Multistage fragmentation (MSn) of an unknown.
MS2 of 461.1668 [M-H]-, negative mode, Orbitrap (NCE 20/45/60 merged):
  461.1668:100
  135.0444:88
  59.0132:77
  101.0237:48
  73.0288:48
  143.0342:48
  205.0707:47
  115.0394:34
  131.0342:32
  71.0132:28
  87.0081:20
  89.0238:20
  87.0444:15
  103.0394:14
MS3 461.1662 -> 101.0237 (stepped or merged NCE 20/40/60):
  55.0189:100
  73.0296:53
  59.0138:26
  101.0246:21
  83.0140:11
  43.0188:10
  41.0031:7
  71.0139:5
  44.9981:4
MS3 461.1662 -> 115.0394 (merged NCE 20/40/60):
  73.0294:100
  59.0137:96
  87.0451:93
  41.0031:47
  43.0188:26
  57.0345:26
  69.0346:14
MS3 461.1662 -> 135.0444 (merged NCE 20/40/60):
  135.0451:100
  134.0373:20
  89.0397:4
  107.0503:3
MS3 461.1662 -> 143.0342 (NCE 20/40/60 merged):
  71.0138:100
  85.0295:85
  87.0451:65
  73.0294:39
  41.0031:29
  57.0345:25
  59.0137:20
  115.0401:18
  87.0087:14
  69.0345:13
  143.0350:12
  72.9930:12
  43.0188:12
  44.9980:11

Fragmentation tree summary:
C20H29O12- -(C16H24O9)-> C4H5O3-
C20H29O12- -(C15H22O9)-> C5H7O3-
C20H29O12- -(C12H22O10)-> C8H7O2-
C20H29O12- -(C14H22O8)-> C6H7O4-
{"formula": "C20H30O12", "class": "Organooxygen compounds", "smiles": "CC1OC(OCC2OC(OCCc3ccc(O)c(O)c3)C(O)C(O)C2O)C(O)C(O)C1O", "name": "Forsythoside E"}
